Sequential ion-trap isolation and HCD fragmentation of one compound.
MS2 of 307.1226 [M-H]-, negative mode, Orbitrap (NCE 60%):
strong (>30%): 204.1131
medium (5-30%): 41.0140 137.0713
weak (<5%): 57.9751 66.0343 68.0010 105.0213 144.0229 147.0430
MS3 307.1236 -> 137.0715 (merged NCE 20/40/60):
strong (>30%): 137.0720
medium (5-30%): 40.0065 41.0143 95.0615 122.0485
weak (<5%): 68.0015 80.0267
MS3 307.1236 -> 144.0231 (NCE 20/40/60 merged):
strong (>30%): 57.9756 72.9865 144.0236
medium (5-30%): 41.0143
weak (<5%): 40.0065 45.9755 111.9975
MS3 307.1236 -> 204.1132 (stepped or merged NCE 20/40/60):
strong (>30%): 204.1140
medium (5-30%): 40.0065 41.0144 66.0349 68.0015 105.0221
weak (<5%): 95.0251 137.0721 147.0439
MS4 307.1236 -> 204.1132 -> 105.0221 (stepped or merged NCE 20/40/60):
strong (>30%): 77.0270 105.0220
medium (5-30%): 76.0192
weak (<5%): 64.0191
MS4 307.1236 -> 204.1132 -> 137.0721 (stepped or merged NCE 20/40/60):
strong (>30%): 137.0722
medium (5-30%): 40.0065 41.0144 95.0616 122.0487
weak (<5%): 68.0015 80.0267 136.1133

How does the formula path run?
C14H19N4O2S- -(C7H10N2OS)-> C7H9N2O-
C14H19N4O2S- -(C10H13NO)-> C4H6N3OS-
- So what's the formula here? C14H20N4O2S
- SMILES: c1ccn(C(CC(C)C)C(=O)Nc2nnc(COC)s2)c1
